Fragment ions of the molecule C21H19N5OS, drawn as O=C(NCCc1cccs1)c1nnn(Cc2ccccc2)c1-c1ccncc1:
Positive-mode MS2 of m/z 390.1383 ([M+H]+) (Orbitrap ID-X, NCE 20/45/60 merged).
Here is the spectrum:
(91.054,66) "C7H7+", (104.049,9), (111.026,32) "C6H7S+", (117.044,5), (118.052,4), (131.060,8),
(134.047,4), (145.039,10), (180.081,3), (195.092,5), (207.092,8), (209.107,4),
(225.102,4), (235.087,10), (280.119,9) "C15H14N5O+", (390.138,100) "C21H20N5OS+"
